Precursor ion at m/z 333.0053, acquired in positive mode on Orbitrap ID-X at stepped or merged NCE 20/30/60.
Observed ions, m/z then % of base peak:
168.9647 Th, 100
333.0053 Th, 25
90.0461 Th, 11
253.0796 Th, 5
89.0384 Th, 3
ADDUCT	[M+H]+
FORMULA	C15H13BrN2S
NAME	2-[(4-bromobenzyl)sulfanyl]-5-methyl-1H-benzimidazole
SMILES	Cc1ccc2nc(SCc3ccc(Br)cc3)[nH]c2c1
